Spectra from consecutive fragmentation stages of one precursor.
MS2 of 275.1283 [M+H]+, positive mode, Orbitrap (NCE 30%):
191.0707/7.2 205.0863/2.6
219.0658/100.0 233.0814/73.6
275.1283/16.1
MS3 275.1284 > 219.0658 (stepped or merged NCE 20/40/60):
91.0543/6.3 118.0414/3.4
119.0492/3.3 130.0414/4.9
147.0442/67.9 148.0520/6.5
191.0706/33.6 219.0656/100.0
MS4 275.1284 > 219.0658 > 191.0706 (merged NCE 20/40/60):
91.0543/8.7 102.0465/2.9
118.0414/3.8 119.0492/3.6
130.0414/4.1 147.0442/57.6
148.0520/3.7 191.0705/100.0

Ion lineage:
C16H19O4+ -(C4H8)-> C12H11O4+ -(CO)-> C11H11O3+
Write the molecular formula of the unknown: C16H18O4. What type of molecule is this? Phenylpropanoids and polyketides / Coumarins and derivatives. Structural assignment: C=CC(C)(C)c1cc2cc(OC)c(OC)cc2oc1=O. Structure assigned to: Rutacultin.
